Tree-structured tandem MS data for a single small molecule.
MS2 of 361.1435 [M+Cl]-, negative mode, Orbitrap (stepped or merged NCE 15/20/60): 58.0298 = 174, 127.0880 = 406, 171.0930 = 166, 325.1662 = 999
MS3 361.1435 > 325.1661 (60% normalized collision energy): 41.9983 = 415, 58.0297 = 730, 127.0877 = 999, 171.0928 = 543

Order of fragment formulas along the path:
C18H22ClN4O2- -(ClH)-> C18H21N4O2-
Q: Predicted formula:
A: C18H22N4O2
Q: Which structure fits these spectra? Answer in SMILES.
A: CCc1cc(NC(=O)N2CCCC(C(N)=O)C2)c2ccccc2n1
Q: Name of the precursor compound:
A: N1-(2-ethylquinolin-4-yl)piperidine-1,3-dicarboxamide
